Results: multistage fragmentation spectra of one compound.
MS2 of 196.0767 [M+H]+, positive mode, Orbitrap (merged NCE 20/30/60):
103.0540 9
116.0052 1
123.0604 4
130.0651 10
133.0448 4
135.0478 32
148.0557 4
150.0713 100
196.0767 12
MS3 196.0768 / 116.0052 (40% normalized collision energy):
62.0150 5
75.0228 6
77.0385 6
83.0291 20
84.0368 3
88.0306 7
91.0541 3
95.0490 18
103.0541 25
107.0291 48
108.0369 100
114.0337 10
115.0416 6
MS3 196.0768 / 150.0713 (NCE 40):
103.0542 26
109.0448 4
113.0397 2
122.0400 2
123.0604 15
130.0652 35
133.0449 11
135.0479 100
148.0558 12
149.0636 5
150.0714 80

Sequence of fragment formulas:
C10H11FNO2+, minus C2H10NO2 gives C8HF+
C10H11FNO2+, minus CH2O2 gives C9H9FN+
Question: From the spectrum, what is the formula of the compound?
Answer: C10H10FNO2
Question: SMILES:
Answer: c12cc(F)ccc1C(C(=O)O)CCN2
Question: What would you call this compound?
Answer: 7-fluoro-1,2,3,4-tetrahydroquinoline-4-carboxylic acid
